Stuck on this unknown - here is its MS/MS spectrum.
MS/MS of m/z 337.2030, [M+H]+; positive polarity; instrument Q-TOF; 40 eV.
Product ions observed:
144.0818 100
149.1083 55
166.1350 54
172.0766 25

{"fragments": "172.0766 C11H10NO+; 166.1350 C9H16N3+; 149.1083 C9H13N2+; 144.0818 C10H10N+", "formula": "C20H24N4O", "rdbe": "11", "smiles": "Cc1cccc2c(CC(=O)N3CCC(Cc4ncc[nH]4)CC3)c[nH]c12"}
